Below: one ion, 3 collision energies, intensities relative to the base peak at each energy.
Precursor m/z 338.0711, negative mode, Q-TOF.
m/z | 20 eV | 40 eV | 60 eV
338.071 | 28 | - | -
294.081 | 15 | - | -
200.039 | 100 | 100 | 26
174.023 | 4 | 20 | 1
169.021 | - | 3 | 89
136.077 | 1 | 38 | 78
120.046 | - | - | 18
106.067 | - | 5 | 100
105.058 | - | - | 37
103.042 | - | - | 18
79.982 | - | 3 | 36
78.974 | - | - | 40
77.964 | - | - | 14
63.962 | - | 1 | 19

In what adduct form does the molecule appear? [M-H]-
Give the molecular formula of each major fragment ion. 294.081 C14H16NO4S-; 200.039 C8H10NO3S-; 174.023 C6H8NO3S-; 169.021 C7H7NO2S-; 79.982 H2NO2S-; 78.974 HNO2S-; 77.964 NO2S-; 63.962 O2S-
Formula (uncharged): C15H17NO6S
Top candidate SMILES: c1c(COC)cc(S(=O)(=O)NCc2ccoc2C)cc1C(=O)O
